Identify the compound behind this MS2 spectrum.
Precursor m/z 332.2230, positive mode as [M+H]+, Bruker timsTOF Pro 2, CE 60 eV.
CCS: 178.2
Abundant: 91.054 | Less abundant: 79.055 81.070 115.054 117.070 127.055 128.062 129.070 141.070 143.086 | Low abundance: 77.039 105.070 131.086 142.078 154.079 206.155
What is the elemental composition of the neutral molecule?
C20H29NO3
Structure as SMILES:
CC1OCCCC1C(=O)N1CCC(CO)(Cc2ccccc2)CC1
